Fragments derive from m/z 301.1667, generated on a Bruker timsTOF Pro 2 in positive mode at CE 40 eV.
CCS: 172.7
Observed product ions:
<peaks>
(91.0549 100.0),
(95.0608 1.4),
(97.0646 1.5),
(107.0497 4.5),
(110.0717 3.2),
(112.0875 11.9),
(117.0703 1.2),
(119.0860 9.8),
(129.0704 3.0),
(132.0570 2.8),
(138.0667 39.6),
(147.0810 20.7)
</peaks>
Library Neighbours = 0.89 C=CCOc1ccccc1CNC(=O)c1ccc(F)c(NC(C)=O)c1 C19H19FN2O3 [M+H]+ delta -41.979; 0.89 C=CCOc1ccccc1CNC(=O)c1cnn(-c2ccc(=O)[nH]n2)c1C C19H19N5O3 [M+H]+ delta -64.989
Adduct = [M+H]+
Candidate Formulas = C9H20N10S (+0.4 ppm), C16H20N4O2 (+2.7 ppm), C14H25N2O3P (-2.9 ppm), C10H22F2N4O4 (-5.0 ppm); 25 CHNOPSFCl formulas within 10 ppm
Formula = C16H20N4O2
Diagnostic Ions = 91.0549 = benzyl/tropylium
Groups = urea; benzene ring; pyrazole
Smiles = Cc1cc(NC(=O)NC(C)C2COc3ccccc32)nn1C
